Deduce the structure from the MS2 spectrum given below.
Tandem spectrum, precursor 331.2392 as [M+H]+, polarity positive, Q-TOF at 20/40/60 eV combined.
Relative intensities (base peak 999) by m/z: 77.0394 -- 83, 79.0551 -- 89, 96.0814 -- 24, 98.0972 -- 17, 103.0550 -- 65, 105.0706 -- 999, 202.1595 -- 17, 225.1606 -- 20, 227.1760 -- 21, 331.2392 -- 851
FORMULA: C20H30N2O2
GROUPS: amide, tertiary amine, benzene ring, piperidine
NAME: N-({1-[(4-methylphenyl)methyl]piperidin-4-yl}methyl)oxane-3-carboxamide
SMILES: Cc1ccc(CN2CCC(CNC(=O)C3CCCOC3)CC2)cc1
